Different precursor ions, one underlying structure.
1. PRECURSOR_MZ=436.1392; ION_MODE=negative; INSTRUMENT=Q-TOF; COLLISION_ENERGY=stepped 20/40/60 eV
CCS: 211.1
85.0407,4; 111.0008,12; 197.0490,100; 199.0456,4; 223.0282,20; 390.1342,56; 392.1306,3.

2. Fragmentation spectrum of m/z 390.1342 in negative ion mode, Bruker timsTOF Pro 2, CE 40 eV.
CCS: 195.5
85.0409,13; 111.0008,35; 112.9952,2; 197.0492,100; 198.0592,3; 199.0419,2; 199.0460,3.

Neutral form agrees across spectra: 391.1410 from 436.1392 as [M+HCOO]-, 391.1415 from 390.1342 as [M-H]-.
{"formula": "C18H22ClN5O3", "fragments": "from the [M-H]- precursor, 197.0492 C9H10ClN2O-, 111.0008 C6H4Cl-, 85.0409 C3H5N2O-", "smiles": "Clc1ccc(C(=O)NCCNC(=O)Nc2cnn(CC3CCCO3)c2)cc1"}
